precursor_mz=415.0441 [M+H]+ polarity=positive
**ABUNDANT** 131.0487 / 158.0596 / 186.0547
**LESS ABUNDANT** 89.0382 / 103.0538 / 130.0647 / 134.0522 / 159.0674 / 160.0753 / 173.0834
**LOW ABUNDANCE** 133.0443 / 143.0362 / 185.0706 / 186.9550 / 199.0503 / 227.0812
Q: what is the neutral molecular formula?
C20H16BrFN2O2
Annotate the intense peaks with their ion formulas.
186.0547 C11H8NO2+, 158.0596 C10H8NO+, 134.0522 C9H7F+, 130.0647 C9H8N+, 89.0382 C7H5+
What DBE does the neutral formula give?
13
2D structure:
c1ccc2c(=O)n(C)cc(C(=O)NC3CC3c3ccc(Br)c(F)c3)c2c1
Identify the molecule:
N-[(1R,2S)-2-(4-bromo-3-fluorophenyl)cyclopropyl]-2-methyl-1-oxo-1,2-dihydroisoquinoline-4-carboxamide
Instrument:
Orbitrap ID-X
CE:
NCE 60
